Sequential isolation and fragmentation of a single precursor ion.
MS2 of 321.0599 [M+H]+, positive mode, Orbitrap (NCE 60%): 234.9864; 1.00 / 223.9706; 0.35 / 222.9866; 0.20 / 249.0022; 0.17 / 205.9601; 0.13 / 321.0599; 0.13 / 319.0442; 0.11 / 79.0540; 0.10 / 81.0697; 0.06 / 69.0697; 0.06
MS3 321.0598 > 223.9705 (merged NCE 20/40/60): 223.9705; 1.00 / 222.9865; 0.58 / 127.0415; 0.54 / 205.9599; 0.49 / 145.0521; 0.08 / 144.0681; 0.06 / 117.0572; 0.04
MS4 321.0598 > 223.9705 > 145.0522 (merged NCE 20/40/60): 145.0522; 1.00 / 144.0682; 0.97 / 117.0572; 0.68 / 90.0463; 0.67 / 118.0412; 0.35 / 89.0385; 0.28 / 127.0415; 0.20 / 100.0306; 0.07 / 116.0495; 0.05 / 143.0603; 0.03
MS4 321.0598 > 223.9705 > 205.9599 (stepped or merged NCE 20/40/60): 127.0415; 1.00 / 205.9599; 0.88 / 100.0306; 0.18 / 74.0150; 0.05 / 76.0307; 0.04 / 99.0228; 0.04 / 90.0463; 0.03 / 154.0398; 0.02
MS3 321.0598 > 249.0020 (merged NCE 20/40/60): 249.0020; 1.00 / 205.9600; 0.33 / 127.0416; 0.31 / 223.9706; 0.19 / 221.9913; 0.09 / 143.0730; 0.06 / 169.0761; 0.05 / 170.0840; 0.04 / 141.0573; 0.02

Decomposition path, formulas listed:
C15H18BrN2O+ -(C4H8O)-> C11H10BrN2+
Formula	C15H17BrN2O
Smiles	c1(Br)ccc2ccc(N3CCC(CO)CC3)nc2c1
